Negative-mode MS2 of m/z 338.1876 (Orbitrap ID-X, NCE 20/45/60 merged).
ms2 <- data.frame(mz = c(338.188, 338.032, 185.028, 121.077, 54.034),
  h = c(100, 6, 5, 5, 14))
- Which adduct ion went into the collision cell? [M-H]-
- Which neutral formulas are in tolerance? C12H27ClFN7O (-0.3 ppm), C11H27FN7O2P (+0.3 ppm), C20H25N3O2 (+0.6 ppm), C14H31Cl2N5 (-2.3 ppm), C17H26FN3O3 (-2.8 ppm); 15 CHNOPSFCl formulas within 5 ppm
- Empirical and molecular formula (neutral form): C20H25N3O2
- Structure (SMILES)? Cn1nc(C2CC2)cc1CNC(=O)C1CCCOC1c1ccccc1
